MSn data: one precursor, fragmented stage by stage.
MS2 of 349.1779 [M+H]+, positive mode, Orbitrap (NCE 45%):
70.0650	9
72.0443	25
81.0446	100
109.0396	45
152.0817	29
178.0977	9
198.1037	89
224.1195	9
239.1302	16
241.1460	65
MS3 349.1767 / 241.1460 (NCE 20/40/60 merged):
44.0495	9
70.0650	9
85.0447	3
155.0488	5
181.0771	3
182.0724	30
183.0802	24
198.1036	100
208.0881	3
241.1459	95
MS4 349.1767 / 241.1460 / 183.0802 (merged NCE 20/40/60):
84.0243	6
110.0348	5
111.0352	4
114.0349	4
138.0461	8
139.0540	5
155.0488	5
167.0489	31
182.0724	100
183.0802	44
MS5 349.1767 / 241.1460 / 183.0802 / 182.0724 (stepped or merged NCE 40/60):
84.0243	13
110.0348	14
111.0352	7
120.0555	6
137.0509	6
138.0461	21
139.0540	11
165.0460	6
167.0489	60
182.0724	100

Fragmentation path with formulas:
C16H22FN6O2+, minus C5H4N2O gives C11H18FN4O+, minus C3H8N gives C8H10FN3O+, minus H gives C8H9FN3O+
- Suggest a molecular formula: C16H21FN6O2
- Structure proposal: CC(C)c1nc(N2CCN(C(=O)Cn3cccn3)CC2)[nH]c(=O)c1F
